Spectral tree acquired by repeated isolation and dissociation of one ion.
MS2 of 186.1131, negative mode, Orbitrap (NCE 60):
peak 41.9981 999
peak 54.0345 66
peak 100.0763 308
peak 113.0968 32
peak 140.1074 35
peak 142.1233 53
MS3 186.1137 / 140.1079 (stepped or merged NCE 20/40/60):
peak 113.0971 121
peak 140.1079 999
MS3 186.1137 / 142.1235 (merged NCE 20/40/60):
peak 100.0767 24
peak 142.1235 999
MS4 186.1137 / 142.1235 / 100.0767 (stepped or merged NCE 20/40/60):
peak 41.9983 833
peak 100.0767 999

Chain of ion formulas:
C9H16NO3-, minus CH2O2 gives C8H14NO-
C9H16NO3-, minus CO2 gives C8H16NO-, minus C3H6 gives C5H10NO-
Name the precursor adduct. [M-H]-. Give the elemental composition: C9H17NO3. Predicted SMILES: CC(C)(C)C(=O)NCCCC(=O)O. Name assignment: Pivagabine.
